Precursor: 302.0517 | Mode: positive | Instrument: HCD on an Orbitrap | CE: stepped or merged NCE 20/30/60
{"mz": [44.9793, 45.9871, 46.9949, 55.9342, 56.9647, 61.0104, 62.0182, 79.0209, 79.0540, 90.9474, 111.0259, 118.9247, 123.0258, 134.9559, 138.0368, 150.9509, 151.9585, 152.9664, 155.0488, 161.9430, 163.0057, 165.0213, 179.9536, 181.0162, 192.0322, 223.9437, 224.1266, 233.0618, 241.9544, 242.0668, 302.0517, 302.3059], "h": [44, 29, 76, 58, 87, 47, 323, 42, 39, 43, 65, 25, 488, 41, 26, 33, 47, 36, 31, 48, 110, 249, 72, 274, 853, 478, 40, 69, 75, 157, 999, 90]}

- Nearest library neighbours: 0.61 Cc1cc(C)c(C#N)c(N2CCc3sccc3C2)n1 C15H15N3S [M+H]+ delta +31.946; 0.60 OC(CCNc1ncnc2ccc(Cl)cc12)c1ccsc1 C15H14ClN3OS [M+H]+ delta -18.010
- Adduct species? [M+H]+
- MolecularFormula: C15H12ClN3S
- How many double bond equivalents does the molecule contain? 11
- SMILES: Clc1ccc2nc(N3CCc4sccc4C3)cnc2c1
